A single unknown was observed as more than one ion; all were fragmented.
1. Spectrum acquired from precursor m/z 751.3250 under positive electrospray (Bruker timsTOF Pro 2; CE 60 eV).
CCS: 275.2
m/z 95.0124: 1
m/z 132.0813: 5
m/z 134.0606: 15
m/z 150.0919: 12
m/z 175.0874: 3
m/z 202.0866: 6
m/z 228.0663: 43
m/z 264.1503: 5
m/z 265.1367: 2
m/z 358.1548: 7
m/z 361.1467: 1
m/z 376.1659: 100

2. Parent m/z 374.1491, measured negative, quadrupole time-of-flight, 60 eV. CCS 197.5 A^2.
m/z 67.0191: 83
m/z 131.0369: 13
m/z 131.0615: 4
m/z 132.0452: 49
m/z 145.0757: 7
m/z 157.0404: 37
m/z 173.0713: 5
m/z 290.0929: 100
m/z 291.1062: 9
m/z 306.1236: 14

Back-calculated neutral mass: 375.1589 from 751.3250 as [2M+H]+, 375.1564 from 374.1491 as [M-H]-.
{"formula": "C22H21N3O3", "fragments": "from the [M-H]- precursor, 306.1236 C18H16N3O2-, 290.0929 C17H12N3O2-, 157.0404 C9H5N2O-, 132.0452 C8H6NO-, 67.0191 C4H3O-", "smiles": "Cc1ccc(C(=O)Nc2cccc3c2CCN3C)cc1NC(=O)c1ccco1", "name": "N-{2-methyl-5-[(1-methyl-2,3-dihydro-1H-indol-4-yl)carbamoyl]phenyl}furan-2-carboxamide"}
